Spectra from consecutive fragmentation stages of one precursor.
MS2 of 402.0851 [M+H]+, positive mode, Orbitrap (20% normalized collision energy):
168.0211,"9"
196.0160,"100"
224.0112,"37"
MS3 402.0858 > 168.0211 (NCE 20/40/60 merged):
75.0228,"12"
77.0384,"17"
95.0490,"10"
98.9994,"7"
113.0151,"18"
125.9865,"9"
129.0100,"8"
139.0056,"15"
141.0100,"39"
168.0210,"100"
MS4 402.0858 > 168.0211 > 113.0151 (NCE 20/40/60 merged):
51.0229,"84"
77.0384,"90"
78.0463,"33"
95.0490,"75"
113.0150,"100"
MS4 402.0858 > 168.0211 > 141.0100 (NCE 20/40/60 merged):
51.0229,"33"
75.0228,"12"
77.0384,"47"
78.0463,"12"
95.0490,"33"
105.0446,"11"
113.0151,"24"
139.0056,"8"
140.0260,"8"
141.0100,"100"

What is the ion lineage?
C19H17ClN3O5+ -(C11H10N2O4)-> C8H7ClNO+ -(C2HNO)-> C6H6Cl+
C19H17ClN3O5+ -(C11H10N2O4)-> C8H7ClNO+ -(CHN)-> C7H6ClO+
Molecular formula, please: C19H16ClN3O5. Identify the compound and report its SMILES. COc1ccc(-c2noc(CN3C(=O)COc4ccc(Cl)cc43)n2)c(OC)c1.
